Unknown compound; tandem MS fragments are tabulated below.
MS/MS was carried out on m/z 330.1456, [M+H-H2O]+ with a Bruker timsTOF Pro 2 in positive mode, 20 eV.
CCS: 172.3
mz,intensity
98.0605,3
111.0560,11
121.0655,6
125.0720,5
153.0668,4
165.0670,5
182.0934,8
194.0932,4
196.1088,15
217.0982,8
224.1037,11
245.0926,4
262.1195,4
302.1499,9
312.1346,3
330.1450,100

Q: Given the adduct [M+H-H2O]+, what is the neutral mass? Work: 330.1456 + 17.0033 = 347.1489 Da.
My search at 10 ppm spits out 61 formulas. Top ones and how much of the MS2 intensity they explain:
C10H21N9O3S +0.2 ppm, 100%
C17H21N3O5 +2.2 ppm, 100%
C11H22N7O4P +5.2 ppm, 100%
Rather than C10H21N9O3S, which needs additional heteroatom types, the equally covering C17H21N3O5 is selected (+2.2 ppm, RDBE 9).
Top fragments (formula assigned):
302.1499 C16H20N3O3+, loss of carbon monoxide (CO)
224.1037 C10H14N3O3+, loss of C7H6O
196.1088 C9H14N3O2+, loss of C8H6O2
182.0934 C8H12N3O2+, loss of C9H8O2
125.0720 C6H9N2O+, loss of C11H11NO3
121.0655 C8H9O+, loss of C9H11N3O3
111.0560 C5H7N2O+, loss of C12H13NO3
Fragment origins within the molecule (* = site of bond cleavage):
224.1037 *CC(=O)NC1COCC1Oc1cnn(C)c1
182.0934 *NC1COCC1Oc1cnn(C)c1
125.0720 *CC(*)Oc1cnn(C)c1
121.0655 *COc1ccc(C*)cc1
Final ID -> Cn1cc(OC2COCC2NC(=O)COc2ccc(CO)cc2)cn1 | C17H21N3O5
